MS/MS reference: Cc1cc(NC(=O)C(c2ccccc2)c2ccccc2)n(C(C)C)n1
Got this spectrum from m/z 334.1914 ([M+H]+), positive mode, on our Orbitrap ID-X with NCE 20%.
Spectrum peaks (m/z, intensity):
[98.0711,5]
[167.0858,7]
[274.1346,2]
[292.1446,100]
[334.1901,74]
